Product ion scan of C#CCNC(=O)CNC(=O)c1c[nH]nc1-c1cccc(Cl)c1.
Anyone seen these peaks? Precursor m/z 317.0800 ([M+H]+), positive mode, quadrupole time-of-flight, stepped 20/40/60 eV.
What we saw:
TALL	205.017
MEDIUM	178.007 111.001 262.039 170.046
SHORT	150.006 123.000 149.015 150.010 263.036 164.008 150.020 149.020
Ion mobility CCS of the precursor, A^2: 174.9
